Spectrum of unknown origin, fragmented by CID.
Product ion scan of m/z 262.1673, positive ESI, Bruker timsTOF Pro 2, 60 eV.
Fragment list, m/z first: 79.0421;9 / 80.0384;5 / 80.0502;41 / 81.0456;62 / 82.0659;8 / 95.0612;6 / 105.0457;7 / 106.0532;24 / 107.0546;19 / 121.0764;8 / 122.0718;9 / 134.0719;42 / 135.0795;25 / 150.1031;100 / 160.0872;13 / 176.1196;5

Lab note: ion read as [M+H]+, so M = 262.1673 - 1.0073 = 261.1600 Da.
Of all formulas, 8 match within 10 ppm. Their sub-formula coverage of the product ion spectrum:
C10H20FN5O2 -0.3 ppm, 44%
C11H24N3O2P -2.3 ppm, 42%
C13H19N5O +4.1 ppm, 94%
C10H23N5OS -8.8 ppm, 33%
C8H19F4N5 +9.1 ppm, 7%
Chosen: C13H19N5O. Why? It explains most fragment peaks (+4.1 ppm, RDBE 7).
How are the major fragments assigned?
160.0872 C9H10N3+, loss of C4H10N2O
150.1031 C8H12N3+, loss of C5H8N2O
134.0719 C7H8N3+, loss of C6H12N2O
122.0718 C6H8N3+, loss of C7H12N2O
121.0764 C7H9N2+, loss of C6H11N3O
106.0532 C6H6N2+, loss of C7H14N3O
81.0456 C4H5N2+, loss of C9H15N3O
80.0502 C5H6N+, loss of C8H14N4O
79.0421 C5H5N+, loss of C8H15N4O
Observed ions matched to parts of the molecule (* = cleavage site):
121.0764 *c1ccnc(C(C)C)n1
81.0456 *c1ccnc(*)n1
Annotated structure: 1-{1-[2-(propan-2-yl)pyrimidin-4-yl]azetidin-3-yl}imidazolidin-2-one (C13H19N5O), CC(C)c1nccc(N2CC(N3CCNC3=O)C2)n1
